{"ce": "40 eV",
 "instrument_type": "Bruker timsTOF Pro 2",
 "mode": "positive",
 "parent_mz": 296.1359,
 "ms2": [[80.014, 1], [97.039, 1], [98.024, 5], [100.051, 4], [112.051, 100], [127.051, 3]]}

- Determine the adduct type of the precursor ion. [M+H]+
- So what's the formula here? C12H17N5O4
- Can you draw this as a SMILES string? CC(C)N1C(=O)CC(NC(=O)Cn2ncn(C)c2=O)C1=O
